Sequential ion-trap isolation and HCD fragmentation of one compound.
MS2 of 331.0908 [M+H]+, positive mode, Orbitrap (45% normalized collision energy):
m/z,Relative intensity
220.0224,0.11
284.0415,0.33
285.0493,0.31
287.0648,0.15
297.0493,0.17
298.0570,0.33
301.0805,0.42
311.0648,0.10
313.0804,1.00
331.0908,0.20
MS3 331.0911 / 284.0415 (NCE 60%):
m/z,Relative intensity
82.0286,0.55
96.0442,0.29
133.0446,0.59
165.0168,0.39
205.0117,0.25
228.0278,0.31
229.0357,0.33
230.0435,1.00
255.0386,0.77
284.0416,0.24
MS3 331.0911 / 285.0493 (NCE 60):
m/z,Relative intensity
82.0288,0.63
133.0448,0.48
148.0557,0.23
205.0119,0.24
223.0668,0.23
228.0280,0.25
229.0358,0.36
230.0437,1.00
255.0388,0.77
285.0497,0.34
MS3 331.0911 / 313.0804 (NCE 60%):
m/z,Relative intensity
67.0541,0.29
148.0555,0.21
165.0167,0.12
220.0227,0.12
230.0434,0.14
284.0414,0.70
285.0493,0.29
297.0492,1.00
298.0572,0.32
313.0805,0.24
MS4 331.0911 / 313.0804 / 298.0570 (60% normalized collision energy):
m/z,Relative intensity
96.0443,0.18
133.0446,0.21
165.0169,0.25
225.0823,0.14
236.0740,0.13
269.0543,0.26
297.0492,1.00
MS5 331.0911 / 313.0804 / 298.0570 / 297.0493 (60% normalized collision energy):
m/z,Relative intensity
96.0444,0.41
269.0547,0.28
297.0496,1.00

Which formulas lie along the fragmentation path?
C17H16FN2O2S+, minus C2H7O gives C15H9FN2OS+
C17H16FN2O2S+, minus C2H6O gives C15H10FN2OS+
C17H16FN2O2S+, minus H2O gives C17H14FN2OS+, minus CH3 gives C16H11FN2OS+, minus H gives C16H10FN2OS+
Top-ranked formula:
C17H15FN2O2S
Deduced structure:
O=c1[nH]c(C2CCOCC2)nc2cc(-c3ccc(F)cc3)sc12
